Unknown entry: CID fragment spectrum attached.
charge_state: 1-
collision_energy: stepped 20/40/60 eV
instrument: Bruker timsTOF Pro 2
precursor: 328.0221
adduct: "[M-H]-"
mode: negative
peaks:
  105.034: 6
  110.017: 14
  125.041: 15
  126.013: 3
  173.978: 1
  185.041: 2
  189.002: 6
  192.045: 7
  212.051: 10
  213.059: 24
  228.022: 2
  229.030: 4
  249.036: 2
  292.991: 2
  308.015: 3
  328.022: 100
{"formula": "C14H13ClFNO3S", "name": "N-(4-chloro-2-methylphenyl)-2-fluoro-4-methoxybenzene-1-sulfonamide", "smiles": "COc1ccc(S(=O)(=O)Nc2ccc(Cl)cc2C)c(F)c1"}
